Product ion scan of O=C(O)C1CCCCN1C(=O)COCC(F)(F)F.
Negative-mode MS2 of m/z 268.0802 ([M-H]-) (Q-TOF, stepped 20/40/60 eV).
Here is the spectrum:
90.999 (0.19) 99.005 (0.04) 128.071 (0.38) 136.076 (0.21) 164.072 (0.10)
168.066 (0.18) 204.084 (0.14) 268.080 (1.00)
Ion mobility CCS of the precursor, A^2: 164.6
